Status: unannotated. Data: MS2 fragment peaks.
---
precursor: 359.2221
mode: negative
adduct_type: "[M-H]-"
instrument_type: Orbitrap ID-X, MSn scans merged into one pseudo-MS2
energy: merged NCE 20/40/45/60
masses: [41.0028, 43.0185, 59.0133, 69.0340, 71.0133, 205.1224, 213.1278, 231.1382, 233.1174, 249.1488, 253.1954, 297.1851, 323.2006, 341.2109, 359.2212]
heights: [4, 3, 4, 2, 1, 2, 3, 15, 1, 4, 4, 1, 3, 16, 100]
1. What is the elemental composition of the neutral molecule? C22H32O4
2. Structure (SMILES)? CC#CCC(C)C(O)C=CC1C(O)CC2CC(=CCCCC(=O)O)CC21
3. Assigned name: Iloprost
